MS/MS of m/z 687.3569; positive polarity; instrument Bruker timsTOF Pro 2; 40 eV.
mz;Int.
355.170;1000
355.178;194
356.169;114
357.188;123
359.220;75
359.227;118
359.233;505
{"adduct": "[2M+Na]+", "formula": "C15H23F3N4O"}
